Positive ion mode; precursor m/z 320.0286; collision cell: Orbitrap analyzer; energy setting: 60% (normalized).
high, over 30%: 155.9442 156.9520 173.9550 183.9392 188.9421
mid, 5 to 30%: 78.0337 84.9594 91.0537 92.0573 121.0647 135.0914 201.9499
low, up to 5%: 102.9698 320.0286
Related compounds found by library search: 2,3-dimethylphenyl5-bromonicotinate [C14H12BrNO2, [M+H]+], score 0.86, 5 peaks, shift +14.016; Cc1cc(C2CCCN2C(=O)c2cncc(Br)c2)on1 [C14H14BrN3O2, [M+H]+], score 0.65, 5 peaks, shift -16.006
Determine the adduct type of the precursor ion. [M+H]+
Give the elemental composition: C15H14BrNO2
Anything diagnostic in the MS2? 91.0537 = benzyl/tropylium
2D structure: CCc1ccc(C)c(OC(=O)c2cncc(Br)c2)c1
